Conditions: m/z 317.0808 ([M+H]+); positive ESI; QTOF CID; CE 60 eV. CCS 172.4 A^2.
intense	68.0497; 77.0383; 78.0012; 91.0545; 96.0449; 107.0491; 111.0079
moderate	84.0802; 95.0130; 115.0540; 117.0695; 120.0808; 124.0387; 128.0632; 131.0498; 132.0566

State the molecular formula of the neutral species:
C12H16N2O6S
Structure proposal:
CNS(=O)(=O)c1ccc(C(=O)N2CCC(C)(C(=O)O)C2)o1
